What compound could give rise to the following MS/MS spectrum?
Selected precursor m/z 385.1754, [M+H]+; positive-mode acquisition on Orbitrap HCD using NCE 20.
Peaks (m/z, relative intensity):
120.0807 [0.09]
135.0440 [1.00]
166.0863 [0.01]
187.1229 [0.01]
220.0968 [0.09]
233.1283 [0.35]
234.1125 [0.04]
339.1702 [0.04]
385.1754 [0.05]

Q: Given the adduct [M+H]+, what is the neutral mass? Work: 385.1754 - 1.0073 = 384.1681 Da.
Got 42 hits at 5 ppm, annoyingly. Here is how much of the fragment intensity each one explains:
C19H26F2N2O2S -0.5 ppm, 100%
C21H24N2O5 -1.0 ppm, 100%
C14H24N8O3S -2.8 ppm, 100%
Fragment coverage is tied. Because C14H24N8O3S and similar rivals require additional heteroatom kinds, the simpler C21H24N2O5 is chosen (-1.0 ppm; RDBE 11).
Fragment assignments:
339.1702 C20H23N2O3+, loss of formic acid (or H2O + CO) (CH2O2)
234.1125 C13H16NO3+, loss of C8H9NO2
233.1283 C13H17N2O2+, loss of C8H8O3
220.0968 C12H14NO3+, loss of C9H11NO2
135.0440 C8H7O2+, loss of C13H18N2O3; methylenedioxybenzyl or methoxybenzoyl
120.0807 C8H10N+, loss of C13H15NO5; phenylalanine immonium
Substructure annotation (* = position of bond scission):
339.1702 *C(Cc1ccccc1)NC(=O)CCCNC(=O)c1ccc(OC)cc1
234.1125 *CCCC(=O)NC(Cc1ccccc1)C(=O)O
135.0440 *C(=O)c1ccc(OC)cc1
120.0807 *NC(*)Cc1ccccc1
The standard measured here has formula C21H24N2O5 and structure COc1ccc(C(=O)NCCCC(=O)NC(Cc2ccccc2)C(=O)O)cc1.
